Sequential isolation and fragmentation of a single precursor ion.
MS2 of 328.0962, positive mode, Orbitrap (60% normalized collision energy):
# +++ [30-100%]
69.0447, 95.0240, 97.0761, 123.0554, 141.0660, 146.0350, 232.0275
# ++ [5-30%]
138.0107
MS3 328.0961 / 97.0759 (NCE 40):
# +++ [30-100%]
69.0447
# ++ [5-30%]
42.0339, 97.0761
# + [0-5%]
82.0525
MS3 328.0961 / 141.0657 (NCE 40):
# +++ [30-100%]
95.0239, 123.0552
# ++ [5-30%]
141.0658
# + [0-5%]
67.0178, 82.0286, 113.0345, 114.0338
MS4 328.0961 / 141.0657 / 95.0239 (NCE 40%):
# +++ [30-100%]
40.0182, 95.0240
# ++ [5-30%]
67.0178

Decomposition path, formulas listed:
C16H15ClN5O+, minus C11H6ClN3O gives C5H9N2+
- Adduct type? [M+H]+
- Best-fit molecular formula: C16H14ClN5O
- Enter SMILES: CCn1ccc(C(=O)Nc2cnc(-c3cccc(Cl)c3)nc2)n1
